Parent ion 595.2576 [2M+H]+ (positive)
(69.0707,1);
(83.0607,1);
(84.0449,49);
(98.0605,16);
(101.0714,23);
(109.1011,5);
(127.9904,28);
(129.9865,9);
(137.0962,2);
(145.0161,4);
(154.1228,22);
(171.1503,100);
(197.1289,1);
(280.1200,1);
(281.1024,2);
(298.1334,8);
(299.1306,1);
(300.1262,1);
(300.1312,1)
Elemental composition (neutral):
C14H20ClN3O2
Substructures:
amide; lactam; aryl chloride
Exam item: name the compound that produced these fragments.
N-[(2S,3R)-2-tert-butyl-6-oxopiperidin-3-yl]-4-chloro-1H-pyrrole-2-carboxamide
SMILES:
CC(C)(C)C1NC(=O)CCC1NC(=O)c1cc(Cl)c[nH]1
Instrument:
Bruker timsTOF Pro 2
Collision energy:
60 eV
Collision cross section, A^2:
237.7
